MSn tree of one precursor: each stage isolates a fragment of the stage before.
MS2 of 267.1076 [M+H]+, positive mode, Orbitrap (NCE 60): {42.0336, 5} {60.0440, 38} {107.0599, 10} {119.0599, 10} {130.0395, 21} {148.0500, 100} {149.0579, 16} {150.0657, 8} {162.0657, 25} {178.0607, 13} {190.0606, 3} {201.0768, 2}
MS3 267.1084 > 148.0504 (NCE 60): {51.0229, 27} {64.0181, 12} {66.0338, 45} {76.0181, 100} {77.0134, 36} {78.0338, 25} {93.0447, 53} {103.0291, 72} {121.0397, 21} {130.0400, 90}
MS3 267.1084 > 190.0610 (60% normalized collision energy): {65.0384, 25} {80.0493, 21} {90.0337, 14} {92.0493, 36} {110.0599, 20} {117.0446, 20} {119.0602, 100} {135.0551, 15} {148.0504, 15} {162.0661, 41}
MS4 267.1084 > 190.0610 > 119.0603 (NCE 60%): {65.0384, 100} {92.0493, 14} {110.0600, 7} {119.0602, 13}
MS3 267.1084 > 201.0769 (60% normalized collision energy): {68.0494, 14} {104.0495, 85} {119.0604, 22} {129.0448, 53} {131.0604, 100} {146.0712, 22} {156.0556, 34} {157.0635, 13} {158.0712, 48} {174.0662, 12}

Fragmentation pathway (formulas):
C11H15N4O4+ -(C4H9NO3)-> C7H6N3O+
C11H15N4O4+ -(C2H7NO2)-> C9H8N3O2+
C11H15N4O4+ -(CH6O3)-> C10H9N4O+
Formula	C11H14N4O4
Smiles	O=c1nc[nH]c2c(C3NC(CO)C(O)C3O)c[nH]c12
Name	Forodesine
